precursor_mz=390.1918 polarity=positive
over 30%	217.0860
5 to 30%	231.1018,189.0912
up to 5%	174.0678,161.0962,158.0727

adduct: [M+H]+
neutral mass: 389.1838
formula: C21H27NO6
class: Amino acids, peptides, and analogues
name: EiM07-28543
smiles: COc1ccc2c(C)c(CCC(=O)NC(CC(C)C)C(=O)O)c(=O)oc2c1C
instrument: Orbitrap ID-X
collision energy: 60% (normalized)
